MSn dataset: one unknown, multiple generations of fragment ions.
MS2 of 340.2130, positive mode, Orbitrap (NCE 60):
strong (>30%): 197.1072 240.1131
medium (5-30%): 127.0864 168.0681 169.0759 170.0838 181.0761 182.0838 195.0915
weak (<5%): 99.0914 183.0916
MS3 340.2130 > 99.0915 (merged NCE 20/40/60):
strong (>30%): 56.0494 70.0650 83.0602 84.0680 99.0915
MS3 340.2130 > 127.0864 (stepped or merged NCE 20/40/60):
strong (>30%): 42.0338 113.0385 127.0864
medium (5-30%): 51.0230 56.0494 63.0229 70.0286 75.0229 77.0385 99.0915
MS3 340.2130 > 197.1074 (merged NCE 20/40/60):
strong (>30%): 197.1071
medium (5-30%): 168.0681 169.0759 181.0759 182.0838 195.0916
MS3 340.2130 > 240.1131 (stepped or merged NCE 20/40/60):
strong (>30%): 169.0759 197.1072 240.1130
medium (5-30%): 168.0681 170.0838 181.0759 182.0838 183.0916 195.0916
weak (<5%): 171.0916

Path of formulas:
C19H26N5O+ -(C14H15N3O)-> C5H11N2+
C19H26N5O+ -(C13H15N3)-> C6H11N2O+
C19H26N5O+ -(C6H13N3O)-> C13H13N2+
C19H26N5O+ -(C5H12N2)-> C14H14N3O+
Adduct: [M+H]+
Formula: C19H25N5O
Smiles: CN1CCN(C(=O)N2CCC(c3ccc4cccnc4n3)CC2)CC1
